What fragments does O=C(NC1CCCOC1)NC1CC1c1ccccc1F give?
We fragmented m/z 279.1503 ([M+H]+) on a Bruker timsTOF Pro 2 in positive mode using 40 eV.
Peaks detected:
67.0555	5	C5H7+
83.0300	2
84.0816	4	C5H10N+
85.0656	25	C5H9O+
102.0919	12	C5H12NO+
109.0453	78	C7H6F+
115.0549	56
117.0578	15	C8H7N+
132.0816	15
133.0454	29	C9H6F+
135.0610	100	C9H8F+
137.0641	13	C8H8FN+
152.0877	90	C9H11FN+
CCS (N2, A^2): 160.8
